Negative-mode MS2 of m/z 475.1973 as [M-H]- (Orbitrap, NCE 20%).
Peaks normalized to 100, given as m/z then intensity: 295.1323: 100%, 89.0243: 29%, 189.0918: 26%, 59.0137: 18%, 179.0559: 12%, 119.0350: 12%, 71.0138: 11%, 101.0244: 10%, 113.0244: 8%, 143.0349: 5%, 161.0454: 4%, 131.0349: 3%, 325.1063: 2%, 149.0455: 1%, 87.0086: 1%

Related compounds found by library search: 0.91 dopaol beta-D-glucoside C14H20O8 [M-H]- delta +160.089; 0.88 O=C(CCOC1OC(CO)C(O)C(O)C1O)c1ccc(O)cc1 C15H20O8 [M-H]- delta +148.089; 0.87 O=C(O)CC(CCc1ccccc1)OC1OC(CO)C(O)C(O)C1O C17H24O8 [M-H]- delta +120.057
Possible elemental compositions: C25H32O9 (-0.1 ppm), C22H32F3N2O4P (-1.3 ppm), C19H33N4O8P (+2.0 ppm); 123 CHNOPSFCl formulas within 5 ppm
What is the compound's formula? C25H32O9
Assigned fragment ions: 189.0918 C12H13O2-, 89.0243 C3H5O3-, 59.0137 C2H3O2-
Chemical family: Diarylheptanoids / Linear diarylheptanoids
State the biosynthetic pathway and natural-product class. Shikimates and Phenylpropanoids > Diarylheptanoids > Linear diarylheptanoids
Best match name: 1,7-bis(4-hydroxyphenyl)-5-[(2R,3R,4S,5S,6R)-3,4,5-trihydroxy-6-(hydroxymethyl)oxan-2-yl]oxyheptan-3-one
Tentative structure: O=C(CCc1ccc(O)cc1)CC(CCc1ccc(O)cc1)OC1OC(CO)C(O)C(O)C1O
